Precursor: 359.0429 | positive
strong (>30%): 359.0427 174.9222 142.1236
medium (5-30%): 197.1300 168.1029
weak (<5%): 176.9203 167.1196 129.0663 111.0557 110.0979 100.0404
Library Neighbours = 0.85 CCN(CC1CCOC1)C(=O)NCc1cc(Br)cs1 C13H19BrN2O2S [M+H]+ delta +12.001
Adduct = [M+H]+
Formula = C14H19BrN2O2S
Rdbe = 6
Groups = urea, morpholine, thiophene, aryl bromide
Smiles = CC1(C2CC2)CN(C(=O)NCc2ccc(Br)s2)CCO1
Instrument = Bruker timsTOF Pro 2
Collision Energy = 20 eV
Ccs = 175.3
